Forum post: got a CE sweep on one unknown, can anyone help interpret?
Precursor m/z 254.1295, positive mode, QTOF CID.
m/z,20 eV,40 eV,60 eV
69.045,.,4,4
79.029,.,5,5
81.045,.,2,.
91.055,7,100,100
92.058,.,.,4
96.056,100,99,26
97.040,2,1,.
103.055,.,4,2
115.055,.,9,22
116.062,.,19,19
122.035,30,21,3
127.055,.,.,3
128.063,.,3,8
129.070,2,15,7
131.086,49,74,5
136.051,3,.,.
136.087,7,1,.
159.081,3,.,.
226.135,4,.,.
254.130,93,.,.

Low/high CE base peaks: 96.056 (C4H6N3+) / 91.055 (C7H7+).
Adduct: [M+H]+
Fragments: 131.086 C10H11+, 129.070 C10H9+, 122.035 C5H4N3O+, 116.062 C9H8+, 115.055 C9H7+, 96.056 C4H6N3+, 91.055 C7H7+
Formula: C15H15N3O
Smiles: O=C(Nc1cnccn1)C(c1ccccc1)C1CC1
